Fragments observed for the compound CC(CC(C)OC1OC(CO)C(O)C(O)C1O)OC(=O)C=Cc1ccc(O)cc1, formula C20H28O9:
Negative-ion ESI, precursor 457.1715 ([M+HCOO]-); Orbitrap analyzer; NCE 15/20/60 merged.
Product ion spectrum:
BIG PEAKS (above 30% of base peak): 119.0501, 145.0294, 163.0399, 411.1638
MID-SIZE PEAKS (5-30%): 59.0135, 117.0345
SMALL PEAKS (below 5%): 71.0135, 101.0241, 118.0423, 361.1633
